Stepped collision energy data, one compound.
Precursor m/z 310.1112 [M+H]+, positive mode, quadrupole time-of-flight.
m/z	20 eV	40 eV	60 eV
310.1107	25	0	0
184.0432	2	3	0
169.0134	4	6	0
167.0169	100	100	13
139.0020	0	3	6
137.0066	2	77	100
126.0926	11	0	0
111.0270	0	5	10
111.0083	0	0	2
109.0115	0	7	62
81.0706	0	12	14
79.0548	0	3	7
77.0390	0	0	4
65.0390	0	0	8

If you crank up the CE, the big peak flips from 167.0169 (C8H7O2S+) to 137.0066 (C7H5OS+).
Neutral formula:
C15H19NO4S
Give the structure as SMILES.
O=C(NC1CCC(C(=O)O)CC1)c1cc2c(s1)CCOC2
